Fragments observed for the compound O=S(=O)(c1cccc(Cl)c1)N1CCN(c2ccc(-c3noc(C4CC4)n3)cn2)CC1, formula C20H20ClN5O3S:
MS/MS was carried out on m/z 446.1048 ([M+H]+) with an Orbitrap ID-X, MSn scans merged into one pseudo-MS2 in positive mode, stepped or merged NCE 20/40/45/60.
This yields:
64.018 10 C4H2N+
120.055 14 C6H6N3+
136.050 50
202.085 16
203.093 100 C10H11N4O+
215.093 16 C11H11N4O+
229.108 10 C12H13N4O+
446.104 54 C20H21ClN5O3S+
